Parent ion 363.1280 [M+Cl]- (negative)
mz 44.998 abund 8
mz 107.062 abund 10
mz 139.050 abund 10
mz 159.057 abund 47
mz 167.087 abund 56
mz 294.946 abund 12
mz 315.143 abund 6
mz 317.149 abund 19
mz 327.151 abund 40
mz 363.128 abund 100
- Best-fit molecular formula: C19H21FN2O2
- 2D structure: CC(NC(=O)C(c1ccccc1)c1ccccc1)C(=O)NCCF
- MS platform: Orbitrap ID-X
- Energy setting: stepped or merged NCE 15/20/60
